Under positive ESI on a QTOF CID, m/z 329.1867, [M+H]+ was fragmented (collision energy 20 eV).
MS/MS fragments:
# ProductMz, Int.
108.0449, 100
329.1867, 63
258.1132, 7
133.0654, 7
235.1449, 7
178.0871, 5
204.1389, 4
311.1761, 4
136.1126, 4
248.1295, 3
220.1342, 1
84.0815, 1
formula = C19H24N2O3
smiles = Cn1cccc1C(=O)N1CC(COc2ccccc2)OC(C)(C)C1
